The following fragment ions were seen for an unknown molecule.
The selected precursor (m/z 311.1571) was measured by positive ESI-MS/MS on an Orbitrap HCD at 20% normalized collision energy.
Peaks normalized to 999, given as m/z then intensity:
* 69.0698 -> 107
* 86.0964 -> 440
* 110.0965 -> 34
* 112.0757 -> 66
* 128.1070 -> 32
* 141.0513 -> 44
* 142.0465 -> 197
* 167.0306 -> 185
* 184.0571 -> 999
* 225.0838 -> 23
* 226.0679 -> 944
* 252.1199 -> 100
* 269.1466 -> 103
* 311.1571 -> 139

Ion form [M+H]+; neutral M computed as 311.1571 - 1.0073 = 310.1498.
Searched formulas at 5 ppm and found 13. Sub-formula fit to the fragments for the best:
C11H26N4O2S2 +0.3 ppm, 93%
C16H20F2N2O2 +1.7 ppm, 100%
C10H22N4O7 +3.1 ppm, 87%
Consensus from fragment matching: C16H20F2N2O2 (+1.7 ppm error, RDBE 7).
Fragment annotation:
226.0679 C11H10F2NO2+, loss of C5H11N
184.0571 C9H8F2NO+, loss of C7H13NO
167.0306 C9H5F2O+, loss of C7H16N2O
142.0465 C7H6F2N+, loss of C9H15NO2
86.0964 C5H12N+, loss of C11H9F2NO2
The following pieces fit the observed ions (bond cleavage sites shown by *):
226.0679 *C(=O)CC(NC(C)=O)c1c(F)cccc1F
184.0571 *C(NC(C)=O)c1c(F)cccc1F
167.0306 *C(=O)CC(*)c1c(F)cccc1F
142.0465 *NC(*)c1c(F)cccc1F
Assigned: N-cyclopentyl-3-(2,6-difluorophenyl)-3-acetamidopropanamide / C16H20F2N2O2 / CC(=O)NC(CC(=O)NC1CCCC1)c1c(F)cccc1F
